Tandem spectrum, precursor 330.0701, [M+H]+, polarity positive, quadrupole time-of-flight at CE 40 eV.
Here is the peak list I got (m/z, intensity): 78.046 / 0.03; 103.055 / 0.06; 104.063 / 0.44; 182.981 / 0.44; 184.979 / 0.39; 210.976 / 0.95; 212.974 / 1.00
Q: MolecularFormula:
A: C14H20BrNO3
Q: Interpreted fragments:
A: 210.976 C9H8BrO+, 182.981 C8H8Br+, 104.063 C8H8+
Q: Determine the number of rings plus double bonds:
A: 5
Q: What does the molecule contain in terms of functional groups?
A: amide, alcohol, methoxy, benzene ring, aryl bromide
Q: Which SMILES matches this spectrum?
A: c1(Br)c(C)cc(C)cc1C(=O)N(C)CC(O)COC
